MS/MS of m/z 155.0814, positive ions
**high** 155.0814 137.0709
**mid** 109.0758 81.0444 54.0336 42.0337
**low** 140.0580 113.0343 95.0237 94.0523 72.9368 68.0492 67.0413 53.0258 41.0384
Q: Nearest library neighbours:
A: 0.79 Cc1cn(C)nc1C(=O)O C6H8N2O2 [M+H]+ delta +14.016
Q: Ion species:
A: [M+H]+
Q: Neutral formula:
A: C7H10N2O2
Q: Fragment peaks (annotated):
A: 140.0580 C6H8N2O2+, 137.0709 C7H9N2O+, 109.0758 C6H9N2+, 95.0237 C4H3N2O+, 81.0444 C4H5N2+
Q: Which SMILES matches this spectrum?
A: CCc1cc(C(=O)O)nn1C
Q: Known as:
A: 5-ethyl-1-methyl-1H-pyrazole-3-carboxylic acid
Q: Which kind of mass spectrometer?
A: Orbitrap ID-X
Q: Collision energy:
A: merged NCE 20/30/45/60
